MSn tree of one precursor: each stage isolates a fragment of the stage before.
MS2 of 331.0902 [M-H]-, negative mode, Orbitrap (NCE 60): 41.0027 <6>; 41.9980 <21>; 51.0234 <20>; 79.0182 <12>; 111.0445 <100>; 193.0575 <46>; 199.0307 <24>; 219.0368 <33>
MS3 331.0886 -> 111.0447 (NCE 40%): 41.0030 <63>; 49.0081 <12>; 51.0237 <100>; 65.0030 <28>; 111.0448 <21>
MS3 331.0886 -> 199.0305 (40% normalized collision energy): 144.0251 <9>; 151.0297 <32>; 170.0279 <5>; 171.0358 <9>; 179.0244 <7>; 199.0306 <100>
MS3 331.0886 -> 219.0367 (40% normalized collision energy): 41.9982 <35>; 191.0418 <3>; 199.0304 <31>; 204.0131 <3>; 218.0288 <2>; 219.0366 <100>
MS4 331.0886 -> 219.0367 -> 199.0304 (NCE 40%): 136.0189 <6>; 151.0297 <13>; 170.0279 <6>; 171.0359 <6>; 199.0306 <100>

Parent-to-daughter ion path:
C17H13F2N2O3- -(C11H6F2N2O)-> C6H7O2-
C17H13F2N2O3- -(C3H9FO3)-> C14H4FN2- -(FH)-> C14H3N2-
{"formula": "C17H14F2N2O3", "class": "Haloquinolines", "smiles": "COCc1ccc(C(=O)Nc2cc(C)nc3c(F)cc(F)cc23)o1"}
